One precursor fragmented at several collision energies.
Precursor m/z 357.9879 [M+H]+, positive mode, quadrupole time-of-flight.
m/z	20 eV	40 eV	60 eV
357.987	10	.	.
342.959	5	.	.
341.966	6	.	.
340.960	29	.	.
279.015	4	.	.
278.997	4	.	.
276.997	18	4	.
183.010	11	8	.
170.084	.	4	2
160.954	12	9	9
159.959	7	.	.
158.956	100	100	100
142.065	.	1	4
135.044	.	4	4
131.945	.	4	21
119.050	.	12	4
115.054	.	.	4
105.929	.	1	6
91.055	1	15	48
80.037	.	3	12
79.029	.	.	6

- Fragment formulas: 340.960 C12H10BrN2O3S+, 183.010 C8H7O3S+, 158.956 C4H4BrN2+, 119.050 C8H7O+, 91.055 C7H7+, 80.037 C4H4N2+
- Anyone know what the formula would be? C12H12BrN3O3S
- SMILES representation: O=S(=O)(NCc1[nH]ncc1Br)c1cccc2c1OCC2
